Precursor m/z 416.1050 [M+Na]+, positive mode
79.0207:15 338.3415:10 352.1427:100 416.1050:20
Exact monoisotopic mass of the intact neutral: 393.1159. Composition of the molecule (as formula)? C18H20FN3O4S. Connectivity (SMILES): N(CCN1c2cc(F)ccc2N(C)S1(=O)=O)C(=O)c1ccccc1OCC. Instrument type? Orbitrap ID-X. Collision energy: stepped or merged NCE 20/30/60.
